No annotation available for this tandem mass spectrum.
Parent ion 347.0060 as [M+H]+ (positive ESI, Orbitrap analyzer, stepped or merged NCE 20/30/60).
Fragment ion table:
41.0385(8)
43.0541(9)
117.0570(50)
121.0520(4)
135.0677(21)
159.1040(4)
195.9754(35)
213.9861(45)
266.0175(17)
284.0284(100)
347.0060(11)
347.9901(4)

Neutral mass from [M+H]+: 347.0060 - 1.0073 = 345.9987 Da.
The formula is C12H15BrN2O3S (+0.1 ppm, RDBE 6).
Fragment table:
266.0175 C12H13BrNO+, loss of H3NO2S
195.9754 C8H7BrN+, loss of C4H9NO3S
159.1040 C11H13N+, loss of CH3BrNO3S
43.0541 C3H7+, loss of C9H9BrN2O3S
41.0385 C3H5+, loss of C9H11BrN2O3S
Result: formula C12H15BrN2O3S, SMILES CC(C)C(=O)N1CCc2cc(Br)c(S(N)(=O)=O)cc21
